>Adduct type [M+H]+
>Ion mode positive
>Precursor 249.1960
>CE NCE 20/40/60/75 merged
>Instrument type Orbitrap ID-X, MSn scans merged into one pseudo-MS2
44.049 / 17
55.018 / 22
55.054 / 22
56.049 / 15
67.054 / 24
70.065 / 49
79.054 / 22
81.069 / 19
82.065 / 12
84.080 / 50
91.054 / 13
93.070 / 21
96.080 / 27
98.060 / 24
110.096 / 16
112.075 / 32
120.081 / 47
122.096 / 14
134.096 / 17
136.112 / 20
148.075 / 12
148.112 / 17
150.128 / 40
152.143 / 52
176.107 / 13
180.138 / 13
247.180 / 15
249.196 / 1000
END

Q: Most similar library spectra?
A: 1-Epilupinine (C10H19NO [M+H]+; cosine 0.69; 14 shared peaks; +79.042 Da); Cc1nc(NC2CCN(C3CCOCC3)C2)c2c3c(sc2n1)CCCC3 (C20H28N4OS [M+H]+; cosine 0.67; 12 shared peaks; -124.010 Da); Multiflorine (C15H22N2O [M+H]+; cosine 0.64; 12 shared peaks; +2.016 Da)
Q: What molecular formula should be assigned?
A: C15H24N2O
Q: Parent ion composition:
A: C15H25N2O+
Q: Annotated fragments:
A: 152.143 C10H18N+; 150.128 C10H16N+; 120.081 C8H10N+; 84.080 C5H10N+; 70.065 C4H8N+
Q: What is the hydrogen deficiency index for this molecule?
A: 5
Q: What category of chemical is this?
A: Lupin alkaloids / Matrine alkaloids
Q: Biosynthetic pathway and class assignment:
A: Alkaloids; Lysine alkaloids
Q: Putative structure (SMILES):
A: O=C1CCCC2C3CCCN4CCCC(CN12)C34
Q: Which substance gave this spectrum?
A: Sophoridine
